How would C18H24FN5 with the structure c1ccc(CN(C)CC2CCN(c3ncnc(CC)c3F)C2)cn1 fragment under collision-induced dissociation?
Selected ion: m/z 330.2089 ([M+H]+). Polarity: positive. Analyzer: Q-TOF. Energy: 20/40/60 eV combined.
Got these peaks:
dominant (> 30 %) at m/z 92.050 [C6H6N+] 330.209 [C18H25FN5+].
intermediate (5–30 %) at m/z 94.066 [C6H8N+] 135.093 [C8H11N2+] 154.078 [C7H9FN3+] 194.109 [C10H13FN3+] 206.109 [C11H13FN3+] 237.151 [C12H18FN4+].
